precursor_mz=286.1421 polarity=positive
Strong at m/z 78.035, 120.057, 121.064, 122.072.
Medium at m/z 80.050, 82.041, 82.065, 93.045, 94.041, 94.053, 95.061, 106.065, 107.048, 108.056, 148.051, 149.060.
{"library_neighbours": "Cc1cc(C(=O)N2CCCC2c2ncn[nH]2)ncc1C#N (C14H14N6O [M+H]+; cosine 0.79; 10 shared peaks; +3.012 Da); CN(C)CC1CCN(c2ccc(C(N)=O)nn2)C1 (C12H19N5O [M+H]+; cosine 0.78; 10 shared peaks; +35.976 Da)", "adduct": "[M+H]+", "formula": "C13H15N7O", "fragments": "148.051 C7H6N3O+; 122.072 C6H8N3+; 120.057 C6H6N3+; 108.056 C5H6N3+; 95.061 C5H7N2+; 94.053 C5H6N2+; 94.041 C4H4N3+; 82.041 C3H4N3+", "smiles": "O=c1cc(CN2CCCC2c2ncn[nH]2)[nH]c2ccnn12", "instrument": "Bruker timsTOF Pro 2", "collision_energy": "60 eV", "ccs": "165.7"}
